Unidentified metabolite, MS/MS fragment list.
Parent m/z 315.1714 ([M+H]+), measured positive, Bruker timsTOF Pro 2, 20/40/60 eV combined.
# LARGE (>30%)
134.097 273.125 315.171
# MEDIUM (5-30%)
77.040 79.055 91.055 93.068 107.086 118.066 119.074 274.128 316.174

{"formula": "C18H22N2O3", "smiles": "CC(C)OC(=O)c1ccn(Cc2cccc(C(C)C)n2)c(=O)c1"}
